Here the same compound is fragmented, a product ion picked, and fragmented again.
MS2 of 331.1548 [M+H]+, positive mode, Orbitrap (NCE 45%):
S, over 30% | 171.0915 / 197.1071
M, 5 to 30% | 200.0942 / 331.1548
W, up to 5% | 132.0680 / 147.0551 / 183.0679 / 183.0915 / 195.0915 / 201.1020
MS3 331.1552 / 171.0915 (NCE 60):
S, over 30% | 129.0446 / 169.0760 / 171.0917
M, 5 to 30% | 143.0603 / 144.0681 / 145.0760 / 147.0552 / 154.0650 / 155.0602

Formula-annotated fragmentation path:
C20H19N4O+, minus C9H8N2O gives C11H11N2+
{"formula": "C20H18N4O", "name": "2-(1-{furo[3,2-c]pyridin-4-yl}piperidin-4-yl)-1,8-naphthyridine", "smiles": "c1cnc2nc(C3CCN(c4nccc5occc45)CC3)ccc2c1"}
